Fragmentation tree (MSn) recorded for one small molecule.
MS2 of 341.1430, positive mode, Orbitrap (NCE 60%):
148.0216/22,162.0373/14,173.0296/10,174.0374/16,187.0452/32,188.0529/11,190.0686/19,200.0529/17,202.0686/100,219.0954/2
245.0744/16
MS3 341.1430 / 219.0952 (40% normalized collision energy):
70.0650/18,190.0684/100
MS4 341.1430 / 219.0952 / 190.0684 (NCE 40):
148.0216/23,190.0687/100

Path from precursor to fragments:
C18H21N4OS+, minus C6H6N2O gives C12H15N2S+, minus CH3N gives C11H12NS+
Precursor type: [M+H]+. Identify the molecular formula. C18H20N4OS. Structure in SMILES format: O=C(CCn1ccnc1)N1CCCC(c2nc3ccccc3s2)C1. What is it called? 1-[3-(1,3-benzothiazol-2-yl)piperidin-1-yl]-3-(1H-imidazol-1-yl)propan-1-one.
